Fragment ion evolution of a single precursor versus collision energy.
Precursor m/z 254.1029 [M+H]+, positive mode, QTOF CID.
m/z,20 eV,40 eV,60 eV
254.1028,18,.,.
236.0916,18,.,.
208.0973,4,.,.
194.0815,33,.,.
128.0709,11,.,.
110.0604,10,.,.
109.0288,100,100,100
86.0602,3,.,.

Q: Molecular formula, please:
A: C12H15NO5
Q: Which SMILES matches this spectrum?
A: N1(C(=O)c2ccc(C)o2)CCOC(CC(=O)O)C1
Q: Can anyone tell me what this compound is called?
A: 2-[4-(5-methylfuran-2-carbonyl)morpholin-2-yl]acetic acid
